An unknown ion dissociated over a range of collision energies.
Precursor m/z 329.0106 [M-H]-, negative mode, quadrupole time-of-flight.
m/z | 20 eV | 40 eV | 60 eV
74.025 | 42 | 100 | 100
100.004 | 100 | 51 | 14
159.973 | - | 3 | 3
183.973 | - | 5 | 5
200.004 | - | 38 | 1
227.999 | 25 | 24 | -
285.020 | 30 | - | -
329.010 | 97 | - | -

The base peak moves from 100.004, C3H2NO3-, at the lowest energy to 74.025, C2H4NO2-, at the highest.
Best-fit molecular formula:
C13H12Cl2N2O4
What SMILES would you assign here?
O=C(O)CNC(=O)C1CCN(c2ccc(Cl)c(Cl)c2)C1=O
